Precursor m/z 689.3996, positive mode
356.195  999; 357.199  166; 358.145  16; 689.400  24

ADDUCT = [2M+Na]+
NEUTRAL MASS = 333.2052
FORMULA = C18H27N3O3
PRECURSOR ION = C36H54N6NaO6+
INSTRUMENT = Bruker timsTOF Pro 2
COLLISION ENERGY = 20/40/60 eV combined
CCS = 263.6
